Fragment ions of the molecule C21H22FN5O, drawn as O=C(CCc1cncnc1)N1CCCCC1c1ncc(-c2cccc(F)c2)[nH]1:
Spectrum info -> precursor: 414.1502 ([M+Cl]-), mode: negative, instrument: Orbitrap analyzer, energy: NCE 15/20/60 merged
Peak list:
STRONG (over 30%): 378.1738 [C21H21FN5O-], 244.1250 [C14H15FN3-] | MEDIUM (5 to 30%): 227.0983 [C14H12FN2-], 200.0749 [C12H9FN2-], 161.0514 [C9H6FN2-], 150.0667 [C7H8N3O-], 41.9981 [CNO-] | WEAK (up to 5%): 174.0593 [C10H7FN2-], 107.0610 [C6H7N2-]
